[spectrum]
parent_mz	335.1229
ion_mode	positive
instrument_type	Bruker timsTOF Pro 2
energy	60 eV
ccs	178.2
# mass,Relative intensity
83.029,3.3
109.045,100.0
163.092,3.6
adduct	[M+H]+
neutral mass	334.1151
formula	C17H19FN2O2S
diagnostic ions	109.045 = fluorobenzyl
rdbe	9
smiles	COCc1csc(NC(=O)C2(c3ccc(F)cc3)CCCC2)n1
